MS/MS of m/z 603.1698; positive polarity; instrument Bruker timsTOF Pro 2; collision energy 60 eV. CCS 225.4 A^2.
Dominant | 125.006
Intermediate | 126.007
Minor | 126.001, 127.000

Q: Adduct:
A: [2M+H]+
Q: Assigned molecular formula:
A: C13H19NO3S2
Q: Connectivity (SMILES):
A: c1scc(C)c1C(=O)N(C)C1CCCC1S(C)(=O)=O
